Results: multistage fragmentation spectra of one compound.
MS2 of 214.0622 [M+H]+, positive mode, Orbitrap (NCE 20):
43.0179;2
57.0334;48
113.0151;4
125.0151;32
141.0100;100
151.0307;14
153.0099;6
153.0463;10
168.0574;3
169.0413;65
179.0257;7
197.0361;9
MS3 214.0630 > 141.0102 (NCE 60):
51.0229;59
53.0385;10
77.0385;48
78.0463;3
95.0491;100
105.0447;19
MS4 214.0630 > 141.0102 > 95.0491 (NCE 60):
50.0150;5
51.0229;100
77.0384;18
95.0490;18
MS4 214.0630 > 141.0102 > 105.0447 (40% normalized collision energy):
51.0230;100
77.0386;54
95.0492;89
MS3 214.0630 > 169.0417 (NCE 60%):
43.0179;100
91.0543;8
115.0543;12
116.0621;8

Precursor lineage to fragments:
C10H13ClNO2+ -(C3H7NO)-> C7H6ClO+
C10H13ClNO2+ -(CH3NO)-> C9H10ClO+
Q: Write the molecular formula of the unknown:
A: C10H12ClNO2
Q: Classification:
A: Carboxylic acids and derivatives
Q: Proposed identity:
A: 2-amino-2-(3-chlorophenyl)butanoic acid
Q: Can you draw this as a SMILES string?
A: CCC(N)(C(=O)O)c1cccc(Cl)c1
